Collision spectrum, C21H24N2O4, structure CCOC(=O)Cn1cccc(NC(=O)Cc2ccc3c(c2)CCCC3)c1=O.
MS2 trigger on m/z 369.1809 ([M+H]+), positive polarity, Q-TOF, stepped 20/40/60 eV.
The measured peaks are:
# +++ 30-100%
123.056 [C6H7N2O+]; 145.102 [C11H13+]; 151.051 [C7H7N2O2+]; 197.093 [C9H13N2O3+]
# ++ 5-30%
93.045 [C5H5N2+]; 117.071 [C9H9+]; 351.170 [C21H23N2O3+]; 369.182 [C21H25N2O4+]
# + 0-5%
78.034 [C5H4N+]; 95.061 [C5H7N2+]; 105.071 [C8H9+]; 130.078 [C10H10+]
